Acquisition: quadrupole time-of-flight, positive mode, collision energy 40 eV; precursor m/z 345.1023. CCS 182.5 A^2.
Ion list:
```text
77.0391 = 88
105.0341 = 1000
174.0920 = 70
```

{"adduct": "[M+H]+", "neutral_mass": "344.0943", "candidate_formulas": "C16H16N4O3S (+2.1 ppm), C12H24O7S2 (-3.8 ppm), C13H15ClF2N6O (-4.0 ppm), C14H15F3N4OS (+9.2 ppm), C15H15F3N2O4 (-9.8 ppm); 95 CHNOPSFCl formulas within 10 ppm", "formula": "C16H16N4O3S", "precursor_ion": "C16H17N4O3S+", "diagnostic_ions": "105.0341 = benzoyl; 77.0391 = phenyl", "smiles": "NC(=O)c1cnc(NC(=O)C2CCCN2C(=O)c2ccccc2)s1"}
